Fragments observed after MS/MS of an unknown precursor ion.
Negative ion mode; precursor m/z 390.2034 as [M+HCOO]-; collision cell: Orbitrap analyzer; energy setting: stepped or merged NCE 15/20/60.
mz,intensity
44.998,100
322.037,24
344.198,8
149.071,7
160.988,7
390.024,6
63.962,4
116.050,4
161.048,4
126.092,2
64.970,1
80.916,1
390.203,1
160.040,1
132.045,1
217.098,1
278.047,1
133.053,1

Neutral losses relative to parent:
CH2O2 (formic acid from the adduct) to 344.198
Which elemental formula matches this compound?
C19H27N3O3
In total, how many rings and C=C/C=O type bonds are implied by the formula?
8
Structure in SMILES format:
Cc1cnc2c(c1)N(C(=O)CC(C)NC(=O)C1CCCCC1)CCO2
